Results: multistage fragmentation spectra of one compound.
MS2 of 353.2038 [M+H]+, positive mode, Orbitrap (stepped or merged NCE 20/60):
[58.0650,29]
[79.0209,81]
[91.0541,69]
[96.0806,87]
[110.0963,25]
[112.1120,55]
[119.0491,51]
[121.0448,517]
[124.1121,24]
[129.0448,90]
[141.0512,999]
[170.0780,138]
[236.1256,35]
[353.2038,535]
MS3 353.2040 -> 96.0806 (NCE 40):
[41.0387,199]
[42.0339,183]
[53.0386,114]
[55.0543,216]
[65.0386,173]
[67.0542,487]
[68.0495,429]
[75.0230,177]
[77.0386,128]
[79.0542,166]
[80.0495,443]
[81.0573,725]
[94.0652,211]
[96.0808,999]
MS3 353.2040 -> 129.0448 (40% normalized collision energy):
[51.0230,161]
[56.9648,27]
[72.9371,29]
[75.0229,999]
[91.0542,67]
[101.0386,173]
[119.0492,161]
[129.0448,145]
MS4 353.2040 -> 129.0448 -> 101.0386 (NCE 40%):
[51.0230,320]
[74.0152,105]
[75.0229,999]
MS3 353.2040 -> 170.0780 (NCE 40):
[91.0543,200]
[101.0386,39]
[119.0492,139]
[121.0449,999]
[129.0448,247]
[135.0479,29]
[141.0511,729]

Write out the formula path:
C19H27F2N2O2+ -(C13H17F2NO2)-> C6H10N+
C19H27F2N2O2+ -(C10H17NO2)-> C9H10F2N+
1. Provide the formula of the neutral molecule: C19H26F2N2O2
2. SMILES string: CCN1CC2(CCN(CCc3cc(F)ccc3F)CC2)OC(C)C1=O
